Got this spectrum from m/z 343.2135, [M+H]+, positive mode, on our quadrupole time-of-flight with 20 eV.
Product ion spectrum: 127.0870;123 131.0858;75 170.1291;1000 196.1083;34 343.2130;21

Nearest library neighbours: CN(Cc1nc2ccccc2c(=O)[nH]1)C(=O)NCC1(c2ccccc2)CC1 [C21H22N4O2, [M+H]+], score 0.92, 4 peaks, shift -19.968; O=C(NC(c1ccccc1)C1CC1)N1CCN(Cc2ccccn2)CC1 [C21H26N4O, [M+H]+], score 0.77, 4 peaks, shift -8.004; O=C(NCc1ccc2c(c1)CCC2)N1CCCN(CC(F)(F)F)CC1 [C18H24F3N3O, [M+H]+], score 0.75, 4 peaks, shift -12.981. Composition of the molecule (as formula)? C19H26N4O2. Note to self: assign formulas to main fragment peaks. 196.1083 C9H14N3O2+, 170.1291 C8H16N3O+, 131.0858 C10H11+, 127.0870 C6H11N2O+. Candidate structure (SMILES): CC(NC(=O)NC1CC(c2ccccc2)C1)c1nc(C(C)(C)C)no1.
